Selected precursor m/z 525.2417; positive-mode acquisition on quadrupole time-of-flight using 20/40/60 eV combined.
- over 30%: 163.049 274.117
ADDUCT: [2M+Na]+
NEUTRAL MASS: 251.1270
FORMULA: C12H17N3O3
PRECURSOR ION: C24H34N6NaO6+
GROUPS: carboxylic acid, amide, pyrrolidine, pyrazole
NAME: 2-methyl-1-[2-(5-methyl-1H-pyrazol-1-yl)acetyl]pyrrolidine-2-carboxylic acid
SMILES: Cc1ccnn1CC(=O)N1CCCC1(C)C(=O)O
